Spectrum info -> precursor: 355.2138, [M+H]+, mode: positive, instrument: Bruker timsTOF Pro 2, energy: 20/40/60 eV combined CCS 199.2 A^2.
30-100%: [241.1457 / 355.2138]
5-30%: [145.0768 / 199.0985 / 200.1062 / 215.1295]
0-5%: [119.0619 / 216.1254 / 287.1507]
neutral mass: 354.2056
precursor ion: C20H27N4O2+
formula: C20H26N4O2
rdbe: 10
smiles: CC(OC1CCCC1)C(=O)Nc1ccc(-c2nnc3n2CCCC3)cc1
